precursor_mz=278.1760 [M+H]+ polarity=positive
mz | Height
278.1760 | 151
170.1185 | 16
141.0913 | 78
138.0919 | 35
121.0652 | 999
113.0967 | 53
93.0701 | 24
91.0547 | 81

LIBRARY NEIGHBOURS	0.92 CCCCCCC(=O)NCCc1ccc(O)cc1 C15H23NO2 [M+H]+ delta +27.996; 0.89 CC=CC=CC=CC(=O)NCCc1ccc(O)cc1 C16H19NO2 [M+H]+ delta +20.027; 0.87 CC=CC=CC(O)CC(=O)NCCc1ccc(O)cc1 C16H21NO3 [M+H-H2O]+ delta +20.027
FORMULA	C16H23NO3
PRECURSOR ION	C16H24NO3+
DIAGNOSTIC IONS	91.0547 = benzyl/tropylium
GROUPS	amide, methoxy, benzene ring
SMILES	CCC1OCCCC1C(=O)NCc1ccccc1OC
INSTRUMENT	Bruker timsTOF Pro 2
COLLISION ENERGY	20 eV
CCS	164.6
